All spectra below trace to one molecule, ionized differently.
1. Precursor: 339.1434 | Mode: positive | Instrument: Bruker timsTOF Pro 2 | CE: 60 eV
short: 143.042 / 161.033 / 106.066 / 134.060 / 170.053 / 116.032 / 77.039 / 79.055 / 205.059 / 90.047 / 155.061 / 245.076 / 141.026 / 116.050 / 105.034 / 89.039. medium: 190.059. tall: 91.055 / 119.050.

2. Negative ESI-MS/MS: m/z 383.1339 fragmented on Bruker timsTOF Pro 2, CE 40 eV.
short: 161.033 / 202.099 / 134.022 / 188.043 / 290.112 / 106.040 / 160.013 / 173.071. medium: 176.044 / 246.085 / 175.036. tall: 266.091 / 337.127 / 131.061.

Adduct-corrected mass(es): 338.1361 from 339.1434 as [M+H]+; 338.1357 from 383.1339 as [M+HCOO]-.
Which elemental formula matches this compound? C16H17F3N4O. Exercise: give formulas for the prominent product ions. from the [M+HCOO]- precursor, 337.127 C16H16F3N4O-; 266.091 C13H11F3N3-; 246.085 C13H10F2N3-; 176.044 C6H5F3N3-; 131.061 C8H7N2-. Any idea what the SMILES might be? N(Cc1cccc(C(=O)NCC)c1)c1nc(C)cc(C(F)(F)F)n1.
